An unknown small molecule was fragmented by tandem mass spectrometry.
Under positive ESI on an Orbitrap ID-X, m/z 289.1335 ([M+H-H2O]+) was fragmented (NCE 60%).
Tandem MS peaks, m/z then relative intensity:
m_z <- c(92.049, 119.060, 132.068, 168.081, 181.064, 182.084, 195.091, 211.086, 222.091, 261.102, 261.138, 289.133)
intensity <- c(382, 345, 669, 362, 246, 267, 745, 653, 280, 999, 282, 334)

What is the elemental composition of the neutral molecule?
C19H18N2O2
Candidate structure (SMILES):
Nc1ccccc1NC1=C2C(=O)c3ccccc3OC2CCC1
